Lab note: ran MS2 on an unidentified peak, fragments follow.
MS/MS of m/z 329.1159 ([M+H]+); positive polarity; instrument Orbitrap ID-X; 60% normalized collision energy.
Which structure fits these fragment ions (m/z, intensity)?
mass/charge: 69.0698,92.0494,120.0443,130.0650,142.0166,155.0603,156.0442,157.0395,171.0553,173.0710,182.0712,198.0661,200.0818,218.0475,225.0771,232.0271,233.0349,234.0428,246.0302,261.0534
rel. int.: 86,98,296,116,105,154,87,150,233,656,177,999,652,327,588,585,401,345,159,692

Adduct [M+H]+ -> M = 329.1159 - 1.0073 = 328.1086 Da
Against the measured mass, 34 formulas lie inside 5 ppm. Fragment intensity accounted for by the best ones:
C8H18F5N4O2P -0.4 ppm, 70%
C15H13FN6O2 +0.7 ppm, 82%
C16H17N4O2P -0.9 ppm, 92%
C17H17ClN4O -1.4 ppm, 100%
C9H19Cl2FN8 -2.3 ppm, 73%
Result: C17H17ClN4O explains the most MS/MS signal at -1.4 ppm, RDBE 11.
Fragment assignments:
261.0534 C12H10ClN4O+, loss of C5H8
225.0771 C12H9N4O+, loss of C5H9Cl
200.0818 C11H10N3O+, loss of C6H8ClN
198.0661 C11H8N3O+, loss of C6H10ClN
173.0710 C10H9N2O+, loss of C7H9ClN2
Likely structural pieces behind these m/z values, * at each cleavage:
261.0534 *N1c2ccccc2C(=O)N(C)c2cnc(Cl)nc21
225.0771 *c1ncc2c(n1)N(*)c1ccccc1C(=O)N2C
Hence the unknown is CN1C(=O)c2ccccc2N(C2CCCC2)c2nc(Cl)ncc21, corresponding to C17H17ClN4O.
